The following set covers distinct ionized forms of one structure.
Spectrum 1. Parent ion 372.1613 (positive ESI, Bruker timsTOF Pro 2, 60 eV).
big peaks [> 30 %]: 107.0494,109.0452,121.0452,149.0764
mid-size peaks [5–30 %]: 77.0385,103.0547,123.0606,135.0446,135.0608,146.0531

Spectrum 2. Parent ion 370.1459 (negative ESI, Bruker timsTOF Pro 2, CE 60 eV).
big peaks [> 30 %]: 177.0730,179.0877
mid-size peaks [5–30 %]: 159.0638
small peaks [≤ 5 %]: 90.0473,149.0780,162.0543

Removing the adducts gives 371.1540 from 372.1613 as [M+H]+; 371.1532 from 370.1459 as [M-H]-.
Formula: C21H22FNO4
Fragments: from the [M-H]- precursor, 179.0877 C11H12FO-; 177.0730 C11H10FO-; 149.0780 C10H10F-; 90.0473 C7H6-
Smiles: CN(Cc1ccc(C(=O)O)cc1)C(=O)C1(c2ccc(F)cc2)CCOCC1
